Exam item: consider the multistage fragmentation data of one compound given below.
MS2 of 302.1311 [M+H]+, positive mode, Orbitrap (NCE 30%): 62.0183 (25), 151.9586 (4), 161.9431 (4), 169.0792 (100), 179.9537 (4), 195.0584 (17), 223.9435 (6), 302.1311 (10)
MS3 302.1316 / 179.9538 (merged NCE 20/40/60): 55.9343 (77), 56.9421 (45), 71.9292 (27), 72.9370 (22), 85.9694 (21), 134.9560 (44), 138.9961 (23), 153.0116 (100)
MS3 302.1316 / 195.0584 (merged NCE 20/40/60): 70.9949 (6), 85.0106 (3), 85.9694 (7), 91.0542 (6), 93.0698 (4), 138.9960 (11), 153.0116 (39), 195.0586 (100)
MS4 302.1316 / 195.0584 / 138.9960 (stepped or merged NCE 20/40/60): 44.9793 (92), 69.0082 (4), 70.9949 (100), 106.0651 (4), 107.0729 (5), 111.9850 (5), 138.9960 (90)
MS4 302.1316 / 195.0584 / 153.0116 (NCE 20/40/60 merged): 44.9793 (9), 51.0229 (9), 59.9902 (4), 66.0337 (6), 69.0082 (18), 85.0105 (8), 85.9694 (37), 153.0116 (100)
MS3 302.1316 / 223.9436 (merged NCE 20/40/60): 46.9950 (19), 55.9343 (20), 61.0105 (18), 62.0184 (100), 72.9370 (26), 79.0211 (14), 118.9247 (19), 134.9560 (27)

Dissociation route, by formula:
C16H20N3OS+, minus C7H9N gives C9H11N2OS+, minus C4H8 gives C5H3N2OS+
C16H20N3OS+, minus C7H9N gives C9H11N2OS+, minus C3H6 gives C6H5N2OS+
Which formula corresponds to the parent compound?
C16H19N3OS
What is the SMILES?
c1(NC(=O)Nc2ccc(C)cc2)nc2c(s1)CC(C)CC2
